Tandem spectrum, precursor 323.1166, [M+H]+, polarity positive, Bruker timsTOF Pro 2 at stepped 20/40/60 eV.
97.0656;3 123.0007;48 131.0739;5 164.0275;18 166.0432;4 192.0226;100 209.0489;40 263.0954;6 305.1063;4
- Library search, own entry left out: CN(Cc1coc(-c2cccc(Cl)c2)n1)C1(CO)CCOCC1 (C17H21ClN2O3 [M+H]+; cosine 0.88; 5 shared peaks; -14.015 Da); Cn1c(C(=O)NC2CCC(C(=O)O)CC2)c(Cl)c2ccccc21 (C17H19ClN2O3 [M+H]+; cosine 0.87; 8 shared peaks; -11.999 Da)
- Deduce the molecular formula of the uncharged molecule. C16H19ClN2O3
- What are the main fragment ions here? 305.1063 C16H18ClN2O2+; 263.0954 C14H16ClN2O+; 209.0489 C10H10ClN2O+; 192.0226 C10H7ClNO+; 166.0432 C9H9ClN+; 164.0275 C9H7ClN+; 131.0739 C9H9N+; 97.0656 C6H9O+
- Write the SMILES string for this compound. CCC(C)(CC(=O)O)NC(=O)c1c(Cl)c2ccccc2n1C
